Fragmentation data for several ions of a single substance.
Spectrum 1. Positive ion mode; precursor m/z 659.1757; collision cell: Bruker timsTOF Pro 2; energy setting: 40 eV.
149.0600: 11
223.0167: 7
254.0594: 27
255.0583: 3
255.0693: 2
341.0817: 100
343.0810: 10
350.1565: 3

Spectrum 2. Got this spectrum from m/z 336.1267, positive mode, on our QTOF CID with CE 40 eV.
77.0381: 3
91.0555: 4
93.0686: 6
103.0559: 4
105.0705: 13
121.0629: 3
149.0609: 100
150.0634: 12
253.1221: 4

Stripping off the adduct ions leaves 318.0932 from 659.1757 as [2M+Na]+, 318.0929 from 336.1267 as [M+NH4]+.
Question: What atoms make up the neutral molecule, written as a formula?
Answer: C17H18O4S
Question: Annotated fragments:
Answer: from the [2M+Na]+ precursor, 341.0817 C17H18NaO4S+, 149.0600 C9H9O2+
Question: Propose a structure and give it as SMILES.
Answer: Cc1ccccc1CS(=O)(=O)Cc1cccc2c1OCCO2
